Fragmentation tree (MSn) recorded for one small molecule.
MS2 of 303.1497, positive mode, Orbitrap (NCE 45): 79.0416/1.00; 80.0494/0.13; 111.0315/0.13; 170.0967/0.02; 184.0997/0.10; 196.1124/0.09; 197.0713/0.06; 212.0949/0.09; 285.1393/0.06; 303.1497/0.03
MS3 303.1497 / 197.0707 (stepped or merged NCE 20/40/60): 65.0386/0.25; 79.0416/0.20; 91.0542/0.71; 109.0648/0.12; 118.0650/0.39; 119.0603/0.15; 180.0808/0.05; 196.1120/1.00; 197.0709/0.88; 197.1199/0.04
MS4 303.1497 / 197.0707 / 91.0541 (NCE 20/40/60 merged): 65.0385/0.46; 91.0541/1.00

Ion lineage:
C20H19N2O+, minus C8H10 gives C12H9N2O+, minus C5H2N2O gives C7H7+
Adduct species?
[M+H]+
Neutral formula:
C20H18N2O
Propose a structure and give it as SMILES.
Cc1ccc(N(Cc2ccccc2)C(=O)c2ccncc2)cc1
